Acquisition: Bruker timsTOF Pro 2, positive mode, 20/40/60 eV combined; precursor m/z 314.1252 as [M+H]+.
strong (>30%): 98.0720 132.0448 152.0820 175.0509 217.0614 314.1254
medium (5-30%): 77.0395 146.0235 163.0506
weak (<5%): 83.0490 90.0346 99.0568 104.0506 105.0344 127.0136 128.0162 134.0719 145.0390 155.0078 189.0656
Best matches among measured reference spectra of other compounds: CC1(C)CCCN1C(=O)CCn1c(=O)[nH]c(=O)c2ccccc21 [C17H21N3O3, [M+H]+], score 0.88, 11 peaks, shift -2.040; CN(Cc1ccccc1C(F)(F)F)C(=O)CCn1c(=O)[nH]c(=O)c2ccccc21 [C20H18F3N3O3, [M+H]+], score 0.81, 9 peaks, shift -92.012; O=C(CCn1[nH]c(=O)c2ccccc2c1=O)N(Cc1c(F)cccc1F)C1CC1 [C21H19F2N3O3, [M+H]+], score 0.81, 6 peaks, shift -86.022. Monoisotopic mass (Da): 313.1175. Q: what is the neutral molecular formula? C15H15N5O3. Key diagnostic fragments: 77.0395 = phenyl. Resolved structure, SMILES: Cn1nccc1NC(=O)CCn1c(=O)[nH]c(=O)c2ccccc21.
